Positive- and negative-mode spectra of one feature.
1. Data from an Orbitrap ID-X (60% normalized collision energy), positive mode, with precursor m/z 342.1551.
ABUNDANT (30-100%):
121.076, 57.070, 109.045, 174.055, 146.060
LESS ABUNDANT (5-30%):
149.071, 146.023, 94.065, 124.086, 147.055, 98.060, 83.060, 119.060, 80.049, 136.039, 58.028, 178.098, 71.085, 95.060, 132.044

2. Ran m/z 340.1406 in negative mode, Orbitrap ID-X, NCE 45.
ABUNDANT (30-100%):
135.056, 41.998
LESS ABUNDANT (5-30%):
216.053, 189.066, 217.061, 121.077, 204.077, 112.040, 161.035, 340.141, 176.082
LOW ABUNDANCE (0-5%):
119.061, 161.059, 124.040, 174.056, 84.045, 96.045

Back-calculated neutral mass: 341.1478 from 342.1551 as [M+H]+, 341.1479 from 340.1406 as [M-H]-.
Formula: C17H19N5O3
Fragments: from the [M+H]+ precursor, 174.055 C10H8NO2+; 149.071 C8H9N2O+; 146.060 C9H8NO+; 121.076 C7H9N2+; 57.070 C4H9+
Smiles: CN1C(=O)CC(C(=O)Nc2cccc(C(N)=O)c2)C1c1ccnn1C
